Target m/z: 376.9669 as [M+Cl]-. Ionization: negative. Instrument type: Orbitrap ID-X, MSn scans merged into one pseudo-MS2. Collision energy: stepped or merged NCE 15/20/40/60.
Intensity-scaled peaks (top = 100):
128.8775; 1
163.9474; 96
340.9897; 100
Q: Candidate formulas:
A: C14H9Cl2FN2O3 (+0.2 ppm), C8H12ClF4N2O2PS (-2.0 ppm), C18H5F3O2S (+3.7 ppm); 64 CHNOPSFCl formulas within 5 ppm
Q: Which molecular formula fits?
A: C14H9Cl2FN2O3
Q: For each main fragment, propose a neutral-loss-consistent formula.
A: 340.9897 C14H8Cl2FN2O3-; 163.9474 C5HCl2FN-
Q: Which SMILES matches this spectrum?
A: c1(F)cc(C(=O)Nc2cccc(C(=O)OC)c2)c(Cl)nc1Cl
